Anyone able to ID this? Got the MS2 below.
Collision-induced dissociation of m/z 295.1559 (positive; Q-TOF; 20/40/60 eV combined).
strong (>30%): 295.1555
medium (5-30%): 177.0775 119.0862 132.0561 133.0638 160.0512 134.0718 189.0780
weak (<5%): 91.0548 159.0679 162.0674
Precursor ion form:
[M+H]+
MolecularFormula:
C17H18N4O
Give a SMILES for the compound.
Cc1ccc(CNC(=O)c2cnc3c(c2)ncn3C)c(C)c1
